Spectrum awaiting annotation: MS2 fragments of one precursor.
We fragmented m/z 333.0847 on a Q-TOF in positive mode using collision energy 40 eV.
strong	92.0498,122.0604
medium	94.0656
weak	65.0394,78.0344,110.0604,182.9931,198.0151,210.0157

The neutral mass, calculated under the [M+H]+ assumption, is 333.0847 - 1.0073 = 332.0774 Da.
Elemental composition C15H16N4OS2 (+2.6 ppm, RDBE 10), picked from 94 formulas within 10 ppm.
Fragment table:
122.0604 C7H8NO+, loss of C8H9N3S2
94.0656 C6H8N+, loss of C9H9N3OS2
92.0498 C6H6N+, loss of C9H11N3OS2
Suggested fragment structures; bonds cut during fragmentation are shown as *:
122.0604 *Cc1cccnc1OC
94.0656 *Cc1cccnc1*
92.0498 *Cc1cccnc1*
Note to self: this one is CCn1c(SCc2cccnc2OC)nnc1-c1cccs1, C15H16N4OS2.
